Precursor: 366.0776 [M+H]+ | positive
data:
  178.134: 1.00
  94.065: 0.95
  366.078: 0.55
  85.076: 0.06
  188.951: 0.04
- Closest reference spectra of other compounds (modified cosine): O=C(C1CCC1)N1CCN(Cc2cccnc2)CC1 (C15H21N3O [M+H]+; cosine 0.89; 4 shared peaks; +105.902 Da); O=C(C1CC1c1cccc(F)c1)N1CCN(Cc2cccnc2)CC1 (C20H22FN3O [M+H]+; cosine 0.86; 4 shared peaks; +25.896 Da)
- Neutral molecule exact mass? 365.0698
- Molecular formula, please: C17H17Cl2N3O2
- Exercise: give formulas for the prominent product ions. 188.951 C7H3Cl2O2+; 178.134 C10H16N3+; 94.065 C6H8N+; 85.076 C4H9N2+
- Notes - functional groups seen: amide, phenol, tertiary amine, benzene ring, pyridine, piperazine, aryl chloride
- Can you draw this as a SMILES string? O=C(c1c(O)cc(Cl)cc1Cl)N1CCN(Cc2cccnc2)CC1
- MS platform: Bruker timsTOF Pro 2
- Which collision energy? 20 eV
- Collision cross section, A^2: 179.9
